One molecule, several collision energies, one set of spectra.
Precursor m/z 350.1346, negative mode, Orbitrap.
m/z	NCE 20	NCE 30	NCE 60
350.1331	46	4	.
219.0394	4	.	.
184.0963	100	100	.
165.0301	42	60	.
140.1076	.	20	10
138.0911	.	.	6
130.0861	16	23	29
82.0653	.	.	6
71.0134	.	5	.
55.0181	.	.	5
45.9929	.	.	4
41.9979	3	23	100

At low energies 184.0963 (C9H14NO3-) dominates the spectrum; 41.9979 (CNO-) does so at high energies.
ADDUCT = [M-H]-
FRAGMENTS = 184.0963 C9H14NO3-, 165.0301 C7H5N2O3-, 140.1076 C8H14NO-, 130.0861 C6H12NO2-, 41.9979 CNO-
FORMULA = C16H21N3O6
SMILES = CC(C)CC(NC(=O)CCNC(=O)c1ccc([N+](=O)[O-])cc1)C(=O)O
NAME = N-((4-nitrophenyl)carbonyl)-beta-alanylleucine
